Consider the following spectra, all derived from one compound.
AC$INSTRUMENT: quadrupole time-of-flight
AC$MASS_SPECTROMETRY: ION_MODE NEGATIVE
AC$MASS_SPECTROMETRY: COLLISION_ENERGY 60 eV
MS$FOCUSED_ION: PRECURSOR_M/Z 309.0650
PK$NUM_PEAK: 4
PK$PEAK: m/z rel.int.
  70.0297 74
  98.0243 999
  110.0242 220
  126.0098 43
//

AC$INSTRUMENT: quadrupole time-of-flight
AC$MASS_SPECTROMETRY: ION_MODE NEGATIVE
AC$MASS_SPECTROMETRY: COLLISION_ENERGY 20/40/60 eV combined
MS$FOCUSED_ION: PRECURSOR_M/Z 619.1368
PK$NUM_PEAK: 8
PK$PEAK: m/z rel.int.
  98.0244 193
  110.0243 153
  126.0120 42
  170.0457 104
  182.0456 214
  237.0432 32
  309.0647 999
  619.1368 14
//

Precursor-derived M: 310.0723 from 309.0650 as [M-H]-, 310.0720 from 619.1368 as [2M-H]-.
FORMULA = C14H15ClN2O4
FRAGMENTS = from the [M-H]- precursor, 126.0098 C6H5ClN-; 110.0242 C5H4NO2-; 98.0243 C4H4NO2-; 70.0297 C3H4NO-
NAME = 3-{[1-(4-chlorophenyl)-5-oxopyrrolidin-3-yl]formamido}propanoic acid
SMILES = C1(C(=O)NCCC(=O)O)CC(=O)N(c2ccc(Cl)cc2)C1
